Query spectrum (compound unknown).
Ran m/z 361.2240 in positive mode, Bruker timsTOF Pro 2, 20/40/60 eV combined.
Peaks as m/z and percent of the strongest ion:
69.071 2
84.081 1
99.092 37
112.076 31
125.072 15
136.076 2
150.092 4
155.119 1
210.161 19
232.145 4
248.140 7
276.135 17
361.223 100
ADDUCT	[M+H]+
FORMULA	C19H28N4O3
SMILES	COc1ccc(NC(=O)CN2CCN(C(=O)N3CCCCC3)CC2)cc1
